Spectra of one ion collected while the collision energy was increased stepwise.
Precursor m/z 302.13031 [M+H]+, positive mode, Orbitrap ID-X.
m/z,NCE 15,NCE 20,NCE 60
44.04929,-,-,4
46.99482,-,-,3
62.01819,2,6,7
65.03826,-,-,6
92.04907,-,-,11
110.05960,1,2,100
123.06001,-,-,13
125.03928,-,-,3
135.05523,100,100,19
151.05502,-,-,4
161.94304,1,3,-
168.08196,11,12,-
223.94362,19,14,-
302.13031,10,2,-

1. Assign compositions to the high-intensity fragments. 168.08196 C9H11FNO+; 135.05523 C7H7N2O+; 123.06001 C8H8F+; 92.04907 C6H6N+
2. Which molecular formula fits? C16H16FN3O2
3. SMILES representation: O=C(NCc1ccccn1)N1CCOc2cccc(F)c2C1
